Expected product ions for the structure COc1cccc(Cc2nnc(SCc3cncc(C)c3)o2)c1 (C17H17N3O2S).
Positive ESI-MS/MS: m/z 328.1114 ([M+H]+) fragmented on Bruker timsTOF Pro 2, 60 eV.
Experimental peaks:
77.039[44],
79.054[59],
92.050[173],
94.065[43],
106.065[357],
107.073[1000],
138.038[145]
CCS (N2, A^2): 169.7
